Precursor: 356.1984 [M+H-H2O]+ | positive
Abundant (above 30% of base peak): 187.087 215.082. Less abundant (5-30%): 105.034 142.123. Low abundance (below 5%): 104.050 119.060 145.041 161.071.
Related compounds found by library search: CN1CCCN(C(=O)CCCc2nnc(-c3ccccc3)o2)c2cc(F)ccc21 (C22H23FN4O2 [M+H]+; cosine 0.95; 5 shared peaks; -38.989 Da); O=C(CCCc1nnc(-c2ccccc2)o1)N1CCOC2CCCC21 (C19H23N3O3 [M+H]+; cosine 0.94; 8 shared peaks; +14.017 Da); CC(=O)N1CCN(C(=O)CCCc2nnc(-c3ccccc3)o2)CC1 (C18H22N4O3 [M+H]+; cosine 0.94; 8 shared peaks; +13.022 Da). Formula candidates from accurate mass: C11H32N7O3PS (-2.2 ppm), C20H27F4NO (-3.2 ppm), C20H27N3O4 (+4.1 ppm), C14H32FN3O5S (-8.0 ppm); 55 CHNOPSFCl formulas within 10 ppm. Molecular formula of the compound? C20H27N3O4. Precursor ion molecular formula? C20H26N3O3+. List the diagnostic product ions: 105.034 = benzoyl. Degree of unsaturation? 9. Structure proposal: CN(C)C(=O)C1CCC(CNC(=O)C2CCCN2C(=O)c2ccccc2)O1. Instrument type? Bruker timsTOF Pro 2. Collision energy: 40 eV. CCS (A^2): 191.8.
